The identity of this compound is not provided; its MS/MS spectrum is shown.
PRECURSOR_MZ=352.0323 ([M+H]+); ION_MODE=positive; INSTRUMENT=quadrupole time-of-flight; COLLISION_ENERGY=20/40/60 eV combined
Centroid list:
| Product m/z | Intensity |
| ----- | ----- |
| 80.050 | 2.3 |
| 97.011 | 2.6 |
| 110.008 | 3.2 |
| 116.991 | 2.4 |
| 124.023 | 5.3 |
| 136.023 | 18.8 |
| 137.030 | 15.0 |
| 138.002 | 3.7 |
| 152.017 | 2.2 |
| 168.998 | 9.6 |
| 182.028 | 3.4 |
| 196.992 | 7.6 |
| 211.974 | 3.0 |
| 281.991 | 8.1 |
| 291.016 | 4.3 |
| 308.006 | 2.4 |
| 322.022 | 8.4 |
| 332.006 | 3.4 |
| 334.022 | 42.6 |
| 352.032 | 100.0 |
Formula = C15H11ClFN3O2S
Smiles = Fc1ccc(-c2noc(-c3cnc(C4CCCO4)s3)n2)c(Cl)c1
Name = 3-(2-chloro-4-fluorophenyl)-5-[2-(oxolan-2-yl)-1,3-thiazol-5-yl]-1,2,4-oxadiazole
